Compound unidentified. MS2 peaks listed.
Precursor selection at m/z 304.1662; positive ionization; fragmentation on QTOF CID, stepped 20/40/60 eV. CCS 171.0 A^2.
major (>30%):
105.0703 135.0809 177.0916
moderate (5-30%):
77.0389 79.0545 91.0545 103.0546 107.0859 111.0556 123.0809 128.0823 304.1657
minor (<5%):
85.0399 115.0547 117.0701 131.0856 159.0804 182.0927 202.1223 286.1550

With [M+H]+ as the ion type, we get M = 304.1662 - 1.0073 = 303.1589.
10 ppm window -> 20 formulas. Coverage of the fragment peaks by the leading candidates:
C9H21N9OS -0.2 ppm, 97%
C16H21N3O3 +2.1 ppm, 100%
C11H22ClN7O +4.9 ppm, 95%
C10H22N7O2P +5.5 ppm, 99%
C9H18FN9O2 +7.2 ppm, 99%
C16H21N3O3 (+2.1 ppm, RDBE 8) gives the best fit to the product ions.
Peak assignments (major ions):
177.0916 C11H13O2+, loss of C5H9N3O
135.0809 C9H11O+, loss of C7H11N3O2
105.0703 C8H9+, loss of C8H13N3O3
79.0545 C6H7+, loss of C10H15N3O3
77.0389 C6H5+, loss of C10H17N3O3; phenyl
Matched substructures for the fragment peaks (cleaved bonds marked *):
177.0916 *C(=O)CCOc1ccc(C)c(C)c1
135.0809 *COc1ccc(C)c(C)c1
105.0703 *c1ccc(C)c(C)c1
Everything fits Cc1noc(C(C)NC(=O)CCOc2ccc(C)c(C)c2)n1, a C16H21N3O3 molecule.
